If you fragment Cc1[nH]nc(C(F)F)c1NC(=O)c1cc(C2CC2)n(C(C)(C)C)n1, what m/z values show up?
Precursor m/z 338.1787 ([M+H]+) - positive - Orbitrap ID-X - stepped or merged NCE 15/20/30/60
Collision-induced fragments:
strong (>30%): 242.104 [C12H12N5O+] 262.110 [C12H13FN5O+] 282.116 [C12H14F2N5O+]
medium (5-30%): 95.049 135.055 [C7H7N2O+] 153.066 338.179 [C16H22F2N5O+]
